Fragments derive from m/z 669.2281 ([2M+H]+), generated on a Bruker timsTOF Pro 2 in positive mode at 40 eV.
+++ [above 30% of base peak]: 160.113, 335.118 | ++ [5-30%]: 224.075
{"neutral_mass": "334.1100", "formula": "C15H18N4O3S", "rdbe": "9", "groups": "amide, sulfonamide, benzene ring, pyrrolidine, pyrazole", "smiles": "O=C(NCc1ccc(S(=O)(=O)N2CCCC2)cc1)c1cc[nH]n1"}
